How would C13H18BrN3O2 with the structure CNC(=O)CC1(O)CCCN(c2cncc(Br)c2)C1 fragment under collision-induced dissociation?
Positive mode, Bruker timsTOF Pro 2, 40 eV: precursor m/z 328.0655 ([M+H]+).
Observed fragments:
251.0182: 100 = C11H12BrN2+ | 255.0132: 15 = C10H12BrN2O+ | 184.9714: 11 = C6H6BrN2+ | 235.9949: 3 = C10H9BrN2+ | 279.0141: 3 = C12H12BrN2O+ | 237.0007: 2 = C10H10BrN2+
CCS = 167.6
